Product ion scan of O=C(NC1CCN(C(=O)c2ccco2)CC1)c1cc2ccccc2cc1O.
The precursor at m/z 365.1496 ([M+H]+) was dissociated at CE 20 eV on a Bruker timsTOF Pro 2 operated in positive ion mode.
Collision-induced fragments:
strong (>30%): 171.045
medium (5-30%): 178.087 195.113 365.150
Ion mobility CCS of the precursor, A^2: 184.1
